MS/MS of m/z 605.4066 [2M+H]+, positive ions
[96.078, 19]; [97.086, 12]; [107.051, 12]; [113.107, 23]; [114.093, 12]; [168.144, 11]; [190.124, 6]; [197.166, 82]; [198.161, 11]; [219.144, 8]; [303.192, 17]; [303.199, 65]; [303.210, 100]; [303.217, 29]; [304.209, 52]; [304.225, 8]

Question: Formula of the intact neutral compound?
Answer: C18H26N2O2
Question: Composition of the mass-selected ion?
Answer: C36H53N4O4+
Question: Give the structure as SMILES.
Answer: C1NCc2ccccc2OC12CCN(C(=O)CC(C)C)CC2
Question: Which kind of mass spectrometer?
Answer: Bruker timsTOF Pro 2
Question: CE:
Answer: stepped 20/40/60 eV
Question: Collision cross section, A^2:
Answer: 264.1
